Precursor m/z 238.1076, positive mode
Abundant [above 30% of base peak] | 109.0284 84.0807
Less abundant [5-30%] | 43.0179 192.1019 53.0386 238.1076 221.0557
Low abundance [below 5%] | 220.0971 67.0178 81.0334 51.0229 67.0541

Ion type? [M+H]+. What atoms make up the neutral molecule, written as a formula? C12H15NO4. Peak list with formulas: 220.0971 C12H14NO3+, 192.1019 C11H14NO2+, 109.0284 C6H5O2+, 84.0807 C5H10N+, 53.0386 C4H5+, 43.0179 C2H3O+. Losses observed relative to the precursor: H2O (water) to 220.0971, CH2O2 (formic acid (or H2O + CO)) to 192.1019. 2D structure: c1(C(=O)NC2(C(=O)O)CCCC2)ccoc1C. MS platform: Orbitrap ID-X, MSn scans merged into one pseudo-MS2. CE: NCE 15/20/40/60 merged.
